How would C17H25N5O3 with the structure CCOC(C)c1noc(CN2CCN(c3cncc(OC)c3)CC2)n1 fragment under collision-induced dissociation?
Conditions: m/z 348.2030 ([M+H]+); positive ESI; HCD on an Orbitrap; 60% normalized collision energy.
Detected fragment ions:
<peaks>
42.0339|12
45.0335|7
56.0494|4
70.0650|100
82.0650|3
108.0444|11
125.0710|2
126.0549|12
135.0553|29
137.0711|5
148.0631|3
149.0710|3
151.0867|4
163.0867|53
191.1055|25
206.1290|8
</peaks>
